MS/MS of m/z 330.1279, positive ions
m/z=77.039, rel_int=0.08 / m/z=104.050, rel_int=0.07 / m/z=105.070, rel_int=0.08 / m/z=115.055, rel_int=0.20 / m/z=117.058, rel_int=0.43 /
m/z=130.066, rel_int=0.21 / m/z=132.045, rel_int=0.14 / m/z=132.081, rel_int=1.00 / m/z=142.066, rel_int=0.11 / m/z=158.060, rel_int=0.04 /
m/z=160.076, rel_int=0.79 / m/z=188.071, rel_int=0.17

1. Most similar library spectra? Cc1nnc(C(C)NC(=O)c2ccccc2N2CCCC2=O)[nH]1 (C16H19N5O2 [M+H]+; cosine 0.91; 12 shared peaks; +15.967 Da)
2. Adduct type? [M+H]+
3. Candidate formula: C17H19N3O2S
4. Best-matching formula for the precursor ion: C17H20N3O2S+
5. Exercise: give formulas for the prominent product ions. 160.076 C10H10NO+; 132.081 C9H10N+; 117.058 C8H7N+
6. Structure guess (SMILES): Cc1cnc(C(C)NC(=O)c2ccccc2N2CCCC2=O)s1
7. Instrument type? Bruker timsTOF Pro 2
8. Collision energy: 60 eV
9. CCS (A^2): 172.0
